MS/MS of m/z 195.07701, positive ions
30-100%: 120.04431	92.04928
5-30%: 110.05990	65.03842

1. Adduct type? [M+H]+
2. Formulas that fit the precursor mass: C6H11FN2O4 (-2.8 ppm), C9H10N2O3 (+3.0 ppm), C7H12F2N2S (+4.2 ppm)
3. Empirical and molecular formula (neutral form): C9H10N2O3
4. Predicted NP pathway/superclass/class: Amino acids and Peptides; Small peptides; Aminoacids
5. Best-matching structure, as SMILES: Nc1ccc(C(=O)NCC(=O)O)cc1
6. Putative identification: 4-Aminohippuric acid
7. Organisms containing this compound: Daphnia magna
8. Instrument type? Orbitrap ID-X
9. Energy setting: NCE 15/20/60 merged
